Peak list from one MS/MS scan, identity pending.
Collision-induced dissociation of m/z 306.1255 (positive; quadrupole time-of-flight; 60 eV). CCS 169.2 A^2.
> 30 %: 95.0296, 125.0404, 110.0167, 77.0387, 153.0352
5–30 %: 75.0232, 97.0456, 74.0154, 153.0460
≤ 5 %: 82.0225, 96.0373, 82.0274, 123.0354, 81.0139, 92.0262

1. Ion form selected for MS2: [M+H]+
2. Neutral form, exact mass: 305.1176
3. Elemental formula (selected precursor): C15H17FN3O3+
4. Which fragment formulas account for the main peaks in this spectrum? 153.0352 C8H6FO2+; 125.0404 C7H6FO+; 95.0296 C6H4F+; 77.0387 C6H5+; 75.0232 C6H3+
5. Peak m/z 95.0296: C6H4F+
6. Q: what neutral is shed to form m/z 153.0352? C7H11N3O
7. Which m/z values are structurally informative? 77.0387 = phenyl
8. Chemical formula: C15H16FN3O3
9. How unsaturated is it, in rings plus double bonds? 9
10. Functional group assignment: amide, methoxy, benzene ring, pyrrolidine, aryl fluoride
11. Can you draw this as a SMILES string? COc1cc(C(=O)N2CCC(c3nc(C)no3)C2)ccc1F
